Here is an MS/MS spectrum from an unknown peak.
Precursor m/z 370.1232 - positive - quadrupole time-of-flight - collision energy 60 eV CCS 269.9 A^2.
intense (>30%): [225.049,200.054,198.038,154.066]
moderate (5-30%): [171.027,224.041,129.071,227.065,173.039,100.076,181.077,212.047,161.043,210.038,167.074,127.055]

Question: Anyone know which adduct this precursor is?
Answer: [M+H]+
Question: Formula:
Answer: C19H19N3O3S
Question: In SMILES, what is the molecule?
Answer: Cc1ccc(-c2csc3ncnc(OCC(=O)N4CCOCC4)c23)cc1
